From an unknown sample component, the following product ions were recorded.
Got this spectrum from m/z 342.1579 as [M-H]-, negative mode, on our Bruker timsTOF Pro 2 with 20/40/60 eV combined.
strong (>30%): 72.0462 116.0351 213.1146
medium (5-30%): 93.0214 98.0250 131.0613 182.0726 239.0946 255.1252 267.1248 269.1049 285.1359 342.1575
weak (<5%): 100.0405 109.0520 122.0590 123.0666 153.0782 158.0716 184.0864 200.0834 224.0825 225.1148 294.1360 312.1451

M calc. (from [M-H]-): 342.1579 + 1.0073 = 343.1652 Da
Got 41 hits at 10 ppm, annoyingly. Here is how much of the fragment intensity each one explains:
C17H21N5O3 +2.1 ppm, 100%
C15H26N3O4P -2.7 ppm, 97%
C16H26ClN3O3 -3.2 ppm, 96%
C11H22N9O2P +5.2 ppm, 99%
C16H25NO7 +6.0 ppm, 90%
Fragment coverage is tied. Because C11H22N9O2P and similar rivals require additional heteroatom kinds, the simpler C17H21N5O3 is chosen (+2.1 ppm; RDBE 10).
Identify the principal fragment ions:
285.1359 C15H17N4O2-, loss of C2H3NO
269.1049 C14H13N4O2-, loss of C3H7NO
267.1248 C15H15N4O-, loss of C2H5NO2
255.1252 C14H15N4O-, loss of C3H5NO2
239.0946 C13H11N4O-, loss of C4H9NO2
213.1146 C12H13N4-, loss of C5H7NO3
131.0613 C8H7N2-, loss of C9H13N3O3
98.0250 C4H4NO2-, loss of C13H16N4O
72.0462 C3H6NO-, loss of C14H14N4O2
Output: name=3-[3-(1-benzyl-1H-1,2,4-triazol-5-yl)morpholin-4-yl]-N-methyl-3-oxopropanamide; formula=C17H21N5O3; smiles=n1(Cc2ccccc2)ncnc1C1COCCN1C(=O)CC(=O)NC
